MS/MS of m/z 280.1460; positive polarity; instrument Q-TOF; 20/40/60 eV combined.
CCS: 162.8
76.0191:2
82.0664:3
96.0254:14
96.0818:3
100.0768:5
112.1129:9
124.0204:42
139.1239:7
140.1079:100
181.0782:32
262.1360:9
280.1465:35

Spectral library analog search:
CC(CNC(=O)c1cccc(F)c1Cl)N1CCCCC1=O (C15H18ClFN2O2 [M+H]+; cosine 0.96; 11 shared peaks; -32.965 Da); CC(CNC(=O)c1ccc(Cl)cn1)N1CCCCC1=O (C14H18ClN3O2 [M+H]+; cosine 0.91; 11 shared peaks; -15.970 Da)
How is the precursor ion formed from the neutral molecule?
[M+H]+
Formula:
C14H18FN3O2
Precursor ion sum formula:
C14H19FN3O2+
Groups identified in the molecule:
amide; lactam; pyridine; aryl fluoride
Resolved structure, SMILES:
CC(CNC(=O)c1ccncc1F)N1CCCCC1=O
